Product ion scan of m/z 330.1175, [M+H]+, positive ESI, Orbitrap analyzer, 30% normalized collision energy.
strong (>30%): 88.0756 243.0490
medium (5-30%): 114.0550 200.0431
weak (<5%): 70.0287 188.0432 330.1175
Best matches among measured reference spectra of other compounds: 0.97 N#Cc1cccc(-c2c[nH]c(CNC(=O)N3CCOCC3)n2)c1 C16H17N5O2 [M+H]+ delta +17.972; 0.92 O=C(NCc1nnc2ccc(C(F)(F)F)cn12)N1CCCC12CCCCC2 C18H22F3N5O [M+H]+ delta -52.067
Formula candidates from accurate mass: C13H14F3N5O2 (+0.8 ppm), C13H22F3NOS2 (+2.2 ppm), C11H19N7OS2 (+3.0 ppm), C10H16ClN9O2 (-4.0 ppm), C12H18F3NO6 (+4.9 ppm); 27 CHNOPSFCl formulas within 5 ppm
Which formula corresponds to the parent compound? C13H14F3N5O2
For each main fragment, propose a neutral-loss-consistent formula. 243.0490 C9H6F3N4O+, 200.0431 C8H5F3N3+, 114.0550 C5H8NO2+, 88.0756 C4H10NO+
Inferred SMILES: O=C(NCc1nnc2cc(C(F)(F)F)ccn12)N1CCOCC1
